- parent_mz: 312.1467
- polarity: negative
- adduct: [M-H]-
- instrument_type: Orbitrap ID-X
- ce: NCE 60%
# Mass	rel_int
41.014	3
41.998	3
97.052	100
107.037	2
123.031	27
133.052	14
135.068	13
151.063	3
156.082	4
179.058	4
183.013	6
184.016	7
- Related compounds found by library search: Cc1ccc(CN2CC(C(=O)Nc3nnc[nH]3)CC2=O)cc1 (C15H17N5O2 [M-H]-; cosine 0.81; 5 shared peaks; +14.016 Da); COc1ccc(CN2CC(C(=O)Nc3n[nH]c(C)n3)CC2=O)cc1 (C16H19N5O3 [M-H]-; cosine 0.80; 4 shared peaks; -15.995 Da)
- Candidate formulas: C16H19N5O2 (+0.3 ppm), C10H25Cl2N7 (-2.8 ppm), C13H20FN5O3 (-3.3 ppm), C15H23NO6 (+4.6 ppm); 13 CHNOPSFCl formulas within 5 ppm
- What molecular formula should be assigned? C16H19N5O2
- Elucidated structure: c1(CC)ccccc1N1CC(C(=O)Nc2n[nH]c(C)n2)CC1=O
